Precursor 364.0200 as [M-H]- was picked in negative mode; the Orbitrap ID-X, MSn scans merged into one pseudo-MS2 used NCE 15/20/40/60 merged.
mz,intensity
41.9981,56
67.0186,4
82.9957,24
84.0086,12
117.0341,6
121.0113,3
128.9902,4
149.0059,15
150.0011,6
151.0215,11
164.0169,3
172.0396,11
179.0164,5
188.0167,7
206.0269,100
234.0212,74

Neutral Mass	365.0289
Formula	C17H13ClFNO3S
Fragments	151.0215 C8H7OS-, 149.0059 C8H5OS-, 84.0086 C3H2NO2-, 82.9957 C4H3S-, 41.9981 CNO-
Diagnostic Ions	41.9981 = cyanate
Smiles	O=C(NCC(O)c1ccc(-c2ccsc2)o1)c1c(F)cccc1Cl
